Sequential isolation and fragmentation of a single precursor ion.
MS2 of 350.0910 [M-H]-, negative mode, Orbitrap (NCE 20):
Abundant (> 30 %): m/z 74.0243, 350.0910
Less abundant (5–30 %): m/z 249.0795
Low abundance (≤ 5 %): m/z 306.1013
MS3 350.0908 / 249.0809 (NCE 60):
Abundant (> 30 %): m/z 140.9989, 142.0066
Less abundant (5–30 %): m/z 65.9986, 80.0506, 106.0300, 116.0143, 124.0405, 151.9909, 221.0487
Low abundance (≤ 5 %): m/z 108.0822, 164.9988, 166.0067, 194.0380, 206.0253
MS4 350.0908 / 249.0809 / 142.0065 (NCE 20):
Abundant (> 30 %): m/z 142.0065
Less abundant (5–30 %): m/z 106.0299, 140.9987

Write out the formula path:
C16H17ClN3O4-, minus C3H3NO3 gives C13H14ClN2O-
FORMULA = C16H18ClN3O4
SMILES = O=C(CN1CCC(c2nc3cc(Cl)ccc3o2)CC1)NCC(=O)O
